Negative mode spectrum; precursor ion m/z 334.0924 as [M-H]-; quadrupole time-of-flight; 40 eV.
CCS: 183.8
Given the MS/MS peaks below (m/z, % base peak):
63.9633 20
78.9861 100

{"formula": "C17H18FNO3S", "smiles": "c1ccc(C)c(C)c1C(=O)Nc1ccc(CS(C)(=O)=O)c(F)c1"}
